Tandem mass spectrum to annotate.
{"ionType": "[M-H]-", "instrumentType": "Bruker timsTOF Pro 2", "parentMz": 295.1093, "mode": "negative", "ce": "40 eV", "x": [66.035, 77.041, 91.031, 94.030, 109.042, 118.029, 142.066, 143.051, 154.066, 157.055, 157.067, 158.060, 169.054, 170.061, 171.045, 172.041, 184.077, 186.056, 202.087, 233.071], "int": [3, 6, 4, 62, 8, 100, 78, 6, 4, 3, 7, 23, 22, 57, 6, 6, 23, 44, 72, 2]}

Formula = C17H16N2O3
Groups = amide, methoxy, benzene ring, furan
Smiles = COc1ccccc1C(NC(=O)c1ccc[nH]1)c1ccco1
